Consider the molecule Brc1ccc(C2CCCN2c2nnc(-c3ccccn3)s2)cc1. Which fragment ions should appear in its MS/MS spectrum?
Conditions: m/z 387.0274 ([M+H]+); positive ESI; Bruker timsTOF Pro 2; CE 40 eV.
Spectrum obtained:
strong (>30%): 130.078 129.070
medium (5-30%): 387.029 191.039 208.997 115.055 179.039
weak (<5%): 128.063 105.045 168.965 231.070 203.038 127.054
CCS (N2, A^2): 180.8
